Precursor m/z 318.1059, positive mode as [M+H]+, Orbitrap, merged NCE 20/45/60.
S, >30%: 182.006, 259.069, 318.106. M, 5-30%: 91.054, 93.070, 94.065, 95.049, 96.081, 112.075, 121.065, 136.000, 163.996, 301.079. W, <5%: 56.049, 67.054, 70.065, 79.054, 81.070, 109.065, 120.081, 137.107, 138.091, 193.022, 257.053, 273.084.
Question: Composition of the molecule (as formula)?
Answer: C13H14F3N3O3
Question: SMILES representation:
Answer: FC(F)(F)c1nc(C(=O)N2CCC3NC(=O)CCC3C2)co1
